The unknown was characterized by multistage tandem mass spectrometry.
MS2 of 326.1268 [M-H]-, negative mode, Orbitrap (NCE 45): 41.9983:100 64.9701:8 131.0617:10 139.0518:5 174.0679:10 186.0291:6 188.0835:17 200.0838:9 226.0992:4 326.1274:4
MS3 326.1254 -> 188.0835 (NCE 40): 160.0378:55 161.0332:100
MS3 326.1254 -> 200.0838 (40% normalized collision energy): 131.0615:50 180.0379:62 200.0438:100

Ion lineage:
C16H16N5O3- -(C6H6N2O2)-> C10H10N3O-
C16H16N5O3- -(C5H6N2O2)-> C11H10N3O-
Molecular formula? C16H17N5O3. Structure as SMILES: CN1C(=O)NC2(CCN(C(=O)c3ccc4c(c3)ncn4C)C2)C1=O.
